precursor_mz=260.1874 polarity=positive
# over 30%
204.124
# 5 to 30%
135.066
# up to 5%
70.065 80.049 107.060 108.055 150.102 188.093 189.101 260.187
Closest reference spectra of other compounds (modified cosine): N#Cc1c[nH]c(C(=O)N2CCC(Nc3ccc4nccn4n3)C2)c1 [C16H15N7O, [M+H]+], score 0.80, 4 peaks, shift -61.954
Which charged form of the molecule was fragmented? [M+H]+
Anyone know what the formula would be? C14H21N5
Which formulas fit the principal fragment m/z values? 204.124 C10H14N5+; 189.101 C9H11N5+; 107.060 C6H7N2+
Which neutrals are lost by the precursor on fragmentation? C4H8 (butene) to 204.124
Predicted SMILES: CC(C)c1nccc(Nc2cnn(C(C)(C)C)c2)n1
Which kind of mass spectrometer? Orbitrap ID-X
Collision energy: NCE 45
